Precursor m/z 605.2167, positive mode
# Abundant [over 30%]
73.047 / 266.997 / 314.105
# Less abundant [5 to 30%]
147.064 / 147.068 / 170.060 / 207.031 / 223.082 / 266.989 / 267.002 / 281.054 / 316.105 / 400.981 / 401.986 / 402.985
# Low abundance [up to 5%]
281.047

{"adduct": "[2M+Na]+", "neutral_mass": "291.1138", "formula": "C15H18ClN3O", "smiles": "CC(C)(Cc1cccc(Cl)c1)C(=O)NCc1cc[nH]n1", "name": "3-(3-chlorophenyl)-2,2-dimethyl-N-[(1H-pyrazol-3-yl)methyl]propanamide", "instrument": "Bruker timsTOF Pro 2", "collision_energy": "60 eV", "ccs": "228.6"}
